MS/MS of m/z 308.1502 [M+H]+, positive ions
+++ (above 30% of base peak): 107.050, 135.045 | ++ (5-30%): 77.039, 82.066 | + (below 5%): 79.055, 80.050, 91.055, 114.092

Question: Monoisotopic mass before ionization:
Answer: 307.1420
Question: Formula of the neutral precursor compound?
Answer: C16H21NO5
Question: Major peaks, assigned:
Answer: 135.045 C8H7O2+, 107.050 C7H7O+, 82.066 C5H8N+
Question: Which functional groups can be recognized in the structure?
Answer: carboxylic acid, amide, methoxy, benzene ring, pyrrolidine
Question: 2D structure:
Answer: COCC1CC(OC)CN1C(=O)Cc1ccc(C(=O)O)cc1
Question: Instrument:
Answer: Bruker timsTOF Pro 2
Question: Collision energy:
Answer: 60 eV
